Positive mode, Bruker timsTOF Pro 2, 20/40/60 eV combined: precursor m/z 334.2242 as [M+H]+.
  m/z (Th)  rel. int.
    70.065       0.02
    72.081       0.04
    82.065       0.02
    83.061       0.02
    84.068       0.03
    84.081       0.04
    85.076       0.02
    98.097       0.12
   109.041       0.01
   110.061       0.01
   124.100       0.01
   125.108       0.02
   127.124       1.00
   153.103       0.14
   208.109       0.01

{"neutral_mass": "333.2165", "fragments": "153.103 C8H13N2O+; 127.124 C7H15N2+; 98.097 C6H12N+; 84.081 C5H10N+; 72.081 C4H10N+", "formula": "C17H27N5O2", "rdbe": "7", "groups": "tertiary amine, urea, piperazine", "smiles": "CC(C)C(NC(=O)N1CCN(C2CC2)CC1)c1nc(C2CC2)no1"}
